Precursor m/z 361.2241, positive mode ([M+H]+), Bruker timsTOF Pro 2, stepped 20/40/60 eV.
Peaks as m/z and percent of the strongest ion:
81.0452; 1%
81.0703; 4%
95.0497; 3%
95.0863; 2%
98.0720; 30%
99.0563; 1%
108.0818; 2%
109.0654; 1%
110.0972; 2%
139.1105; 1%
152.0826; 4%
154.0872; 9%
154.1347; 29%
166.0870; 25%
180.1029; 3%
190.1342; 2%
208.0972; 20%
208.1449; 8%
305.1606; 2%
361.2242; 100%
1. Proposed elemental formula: C19H28N4O3
2. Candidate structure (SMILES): Cn1nc(C(C)(C)C)cc1NC(=O)CCN1C(=O)C2CCCCC2C1=O
